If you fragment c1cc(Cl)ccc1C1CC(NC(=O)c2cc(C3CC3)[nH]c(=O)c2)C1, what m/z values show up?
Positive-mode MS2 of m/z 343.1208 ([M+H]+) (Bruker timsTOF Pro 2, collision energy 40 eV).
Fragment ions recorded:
{116.050, 2} <C8H6N+>, {117.058, 2} <C8H7N+>, {129.070, 2} <C10H9+>, {130.078, 4} <C10H10+>,
{132.082, 4} <C9H10N+>, {133.079, 3}, {134.061, 4} <C8H8NO+>, {135.068, 18},
{149.084, 3}, {150.092, 32}, {159.092, 6} <C10H11N2+>, {160.076, 8} <C10H10NO+>,
{161.073, 3}, {162.055, 2} <C9H8NO2+>, {165.047, 2} <C10H10Cl+>, {177.103, 100} <C10H13N2O+>,
{179.082, 7}, {203.082, 2} <C11H11N2O2+>, {205.098, 43} <C11H13N2O2+>, {343.121, 7} <C19H20ClN2O2+>
Collision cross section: 199.2
